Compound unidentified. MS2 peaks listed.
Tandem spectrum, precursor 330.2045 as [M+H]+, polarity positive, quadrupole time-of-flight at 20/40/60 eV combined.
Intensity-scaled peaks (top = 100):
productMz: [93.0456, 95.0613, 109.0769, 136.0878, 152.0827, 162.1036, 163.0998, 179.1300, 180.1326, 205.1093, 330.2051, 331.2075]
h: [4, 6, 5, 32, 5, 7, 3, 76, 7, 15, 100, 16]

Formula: C16H23N7O
Smiles: CCCn1cc(NC(=O)N2CCN(c3ccnc(C)n3)CC2)cn1
